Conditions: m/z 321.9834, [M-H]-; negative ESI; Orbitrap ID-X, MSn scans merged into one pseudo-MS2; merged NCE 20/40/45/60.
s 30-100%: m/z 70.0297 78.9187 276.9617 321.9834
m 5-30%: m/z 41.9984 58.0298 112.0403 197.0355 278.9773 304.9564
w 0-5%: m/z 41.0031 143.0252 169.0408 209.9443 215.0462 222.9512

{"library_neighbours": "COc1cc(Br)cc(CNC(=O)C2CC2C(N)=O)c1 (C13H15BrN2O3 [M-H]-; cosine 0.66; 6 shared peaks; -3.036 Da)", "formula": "C12H10BrN3O3", "diagnostic_ions": "78.9187 = bromide, 41.9984 = cyanate", "smiles": "O=C1CCC(N2Cc3cc(Br)cnc3C2=O)C(=O)N1"}
